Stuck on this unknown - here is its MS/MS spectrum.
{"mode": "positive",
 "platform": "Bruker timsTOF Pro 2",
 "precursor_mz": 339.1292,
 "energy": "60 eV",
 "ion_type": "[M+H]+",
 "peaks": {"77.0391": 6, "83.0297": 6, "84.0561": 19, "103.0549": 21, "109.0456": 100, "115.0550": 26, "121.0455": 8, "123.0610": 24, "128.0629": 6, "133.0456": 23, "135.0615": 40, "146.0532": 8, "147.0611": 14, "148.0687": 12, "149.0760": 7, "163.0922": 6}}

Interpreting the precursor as [M+H]+ gives M = 339.1292 - 1.0073, i.e. 338.1219 Da.
Searched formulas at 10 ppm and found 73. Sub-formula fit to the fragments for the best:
C13H13F3N8 +1.2 ppm, 100%
C15H19FN4O2S +1.9 ppm, 100%
C10H14F4N8O -2.2 ppm, 100%
C20H16F2N2O -3.4 ppm, 100%
C12H17F3N4O4 +5.1 ppm, 100%
While C15H19FN4O2S and C13H13F3N8 explain an equal share of the peaks, the assignment goes to C15H19FN4O2S (+1.9 ppm, RDBE 8).
Assigned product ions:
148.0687 C10H9F+, loss of C5H11N4O2S
147.0611 C10H8F+, loss of C5H12N4O2S
135.0615 C9H8F+, loss of C6H12N4O2S
133.0456 C9H6F+, loss of C6H14N4O2S
123.0610 C8H8F+, loss of C7H12N4O2S
109.0456 C7H6F+, loss of C8H14N4O2S; fluorobenzyl
84.0561 C3H6N3+, loss of C12H14FNO2S
Spectrum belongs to 4-(4-fluorophenyl)-1-[(4-methyl-4H-1,2,4-triazol-3-yl)sulfonyl]azepane (C15H19FN4O2S); structure given as Cn1cnnc1S(=O)(=O)N1CCCC(c2ccc(F)cc2)CC1.
